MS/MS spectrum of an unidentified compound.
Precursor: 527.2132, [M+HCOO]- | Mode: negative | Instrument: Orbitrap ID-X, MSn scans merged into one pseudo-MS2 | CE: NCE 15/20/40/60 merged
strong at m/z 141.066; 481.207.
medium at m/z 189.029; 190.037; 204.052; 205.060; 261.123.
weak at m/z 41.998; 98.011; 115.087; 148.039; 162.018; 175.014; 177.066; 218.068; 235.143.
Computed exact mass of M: 482.2165
What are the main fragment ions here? 481.207 C25H29N4O6-; 189.029 C9H5N2O3-; 141.066 C6H9N2O2-
Calculated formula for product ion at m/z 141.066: C6H9N2O2-
Deduce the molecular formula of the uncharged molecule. C25H30N4O6
What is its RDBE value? 13
Class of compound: Organic acids and derivatives > Carboxylic acids and derivatives > Amino acids, peptides, and analogues
Can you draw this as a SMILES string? O=C(Cn1cnc2cc(OC)c(OC)cc2c1=O)NC(C(=O)NCCc1ccc(O)cc1)C(C)C
